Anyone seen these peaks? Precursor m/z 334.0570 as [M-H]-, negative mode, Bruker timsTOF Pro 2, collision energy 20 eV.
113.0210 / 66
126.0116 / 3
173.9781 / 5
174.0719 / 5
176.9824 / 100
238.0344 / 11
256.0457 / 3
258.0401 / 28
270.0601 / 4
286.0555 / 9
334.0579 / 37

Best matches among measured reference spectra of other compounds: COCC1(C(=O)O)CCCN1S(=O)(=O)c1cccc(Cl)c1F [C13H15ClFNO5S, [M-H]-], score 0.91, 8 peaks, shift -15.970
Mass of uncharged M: 335.0639
Formula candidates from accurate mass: C11H10ClN9O2 (-1.0 ppm), C13H15F2NO5S (+1.1 ppm), C8H16ClF2N5O3S (+3.7 ppm), C12H16F2N3O2PS (-7.8 ppm); 85 CHNOPSFCl formulas within 10 ppm
What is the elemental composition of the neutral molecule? C13H15F2NO5S
Which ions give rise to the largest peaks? 286.0555 C12H13FNO4S-; 258.0401 C11H10F2NO2S-; 238.0344 C11H9FNO2S-; 176.9824 C6H3F2O2S-; 113.0210 C6H3F2-
Structure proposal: COCC1(C(=O)O)CCCN1S(=O)(=O)c1cccc(F)c1F
Which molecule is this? 1-(2,3-difluorobenzenesulfonyl)-2-(methoxymethyl)pyrrolidine-2-carboxylic acid
